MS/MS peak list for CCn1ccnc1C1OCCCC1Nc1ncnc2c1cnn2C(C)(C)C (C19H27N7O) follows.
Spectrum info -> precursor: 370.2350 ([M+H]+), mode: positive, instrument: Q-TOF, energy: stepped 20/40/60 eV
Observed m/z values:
97.076 Th / 5 C5H9N2+; 109.077 Th / 3 C6H9N2+; 110.084 Th / 4 C6H10N2+; 123.056 Th / 12 C6H7N2O+; 151.087 Th / 71 C8H11N2O+; 179.119 Th / 100 C10H15N2O+; 314.173 Th / 5 C15H20N7O+; 370.236 Th / 65 C19H28N7O+
Collision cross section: 195.3
